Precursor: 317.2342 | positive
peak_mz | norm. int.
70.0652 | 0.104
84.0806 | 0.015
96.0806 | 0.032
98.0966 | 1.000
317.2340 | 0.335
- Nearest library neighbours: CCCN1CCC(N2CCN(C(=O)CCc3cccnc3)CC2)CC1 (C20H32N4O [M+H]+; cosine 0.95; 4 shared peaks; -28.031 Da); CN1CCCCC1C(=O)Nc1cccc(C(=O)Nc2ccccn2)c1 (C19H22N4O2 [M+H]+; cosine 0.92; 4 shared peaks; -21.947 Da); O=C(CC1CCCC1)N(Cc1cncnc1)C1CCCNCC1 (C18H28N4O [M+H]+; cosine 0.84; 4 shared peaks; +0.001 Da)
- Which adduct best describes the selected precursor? [M+H]+
- MONOISOTOPIC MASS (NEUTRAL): 316.2263
- Which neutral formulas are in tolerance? C18H28N4O (+1.9 ppm), C8H26F2N10O (+3.2 ppm), C16H33N2O2P (-3.3 ppm), C11H25FN10 (+6.8 ppm); 10 CHNOPSFCl formulas within 10 ppm
- So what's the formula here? C18H28N4O
- Anyone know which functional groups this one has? amide, tertiary amine, benzene ring, piperidine, piperazine
- Give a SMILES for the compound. CN1CCCC(N2CCN(Cc3cccc(C(N)=O)c3)CC2)C1
- MS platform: Bruker timsTOF Pro 2
- Which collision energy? stepped 20/40/60 eV
- CCS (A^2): 171.6
